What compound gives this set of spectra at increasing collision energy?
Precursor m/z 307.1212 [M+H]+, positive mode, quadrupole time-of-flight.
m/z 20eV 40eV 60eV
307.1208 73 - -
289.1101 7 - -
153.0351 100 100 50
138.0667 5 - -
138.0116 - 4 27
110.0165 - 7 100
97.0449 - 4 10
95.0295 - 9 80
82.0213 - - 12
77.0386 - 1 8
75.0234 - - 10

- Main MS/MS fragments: 153.0351 C8H6FO2+; 97.0449 C6H6F+; 95.0295 C6H4F+; 82.0213 C5H3F+; 75.0234 C6H3+
- Molecular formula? C14H15FN4O3
- Enter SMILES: c1(C2OCCC2NC(=O)c2cc(F)ccc2OC)ncn[nH]1
